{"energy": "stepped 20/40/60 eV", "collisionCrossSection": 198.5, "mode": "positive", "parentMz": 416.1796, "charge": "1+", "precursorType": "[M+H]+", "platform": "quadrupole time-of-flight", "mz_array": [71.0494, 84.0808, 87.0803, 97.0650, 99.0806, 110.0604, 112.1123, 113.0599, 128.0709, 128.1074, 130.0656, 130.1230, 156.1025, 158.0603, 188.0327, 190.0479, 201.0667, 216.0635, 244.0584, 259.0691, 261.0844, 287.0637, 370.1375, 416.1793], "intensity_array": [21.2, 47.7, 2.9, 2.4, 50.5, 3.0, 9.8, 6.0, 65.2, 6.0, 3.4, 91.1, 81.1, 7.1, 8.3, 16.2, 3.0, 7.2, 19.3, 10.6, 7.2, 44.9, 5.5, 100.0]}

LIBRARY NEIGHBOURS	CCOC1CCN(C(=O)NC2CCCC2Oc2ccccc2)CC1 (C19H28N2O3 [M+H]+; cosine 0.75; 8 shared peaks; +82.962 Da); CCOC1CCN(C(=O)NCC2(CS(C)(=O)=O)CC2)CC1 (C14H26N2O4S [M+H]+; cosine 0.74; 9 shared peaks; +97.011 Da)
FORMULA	C19H24F3N3O4
GROUPS	lactam, urea, benzene ring, trifluoromethyl
SMILES	CCOC1CC(N(C)C(=O)NC2CCN(c3cccc(OC(F)(F)F)c3)C2=O)C1
NAME	3-(3-ethoxycyclobutyl)-3-methyl-1-{2-oxo-1-[3-(trifluoromethoxy)phenyl]pyrrolidin-3-yl}urea
